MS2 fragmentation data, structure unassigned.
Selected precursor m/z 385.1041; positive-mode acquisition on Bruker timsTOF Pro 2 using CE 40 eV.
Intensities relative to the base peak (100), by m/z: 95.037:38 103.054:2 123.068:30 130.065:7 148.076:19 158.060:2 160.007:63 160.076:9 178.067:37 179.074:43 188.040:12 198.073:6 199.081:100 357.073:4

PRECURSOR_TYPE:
[M+H]+
Formula:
C17H18F2N2O4S
Elucidated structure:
CCOc1ccc(S(=O)(=O)N2CCCc3cccc(OC(F)F)c32)cn1
